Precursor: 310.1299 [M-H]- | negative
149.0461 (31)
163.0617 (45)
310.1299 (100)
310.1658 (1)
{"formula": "C16H17N5O2", "fragments": "163.0617 C7H7N4O-; 149.0461 C6H5N4O-", "groups": "amide; benzene ring; pyrazole; pyrimidine", "smiles": "c1nn(C)c2ncn(CC(=O)Nc3ccc(C)c(C)c3)c(=O)c12", "instrument": "Orbitrap ID-X", "collision_energy": "20% (normalized)"}
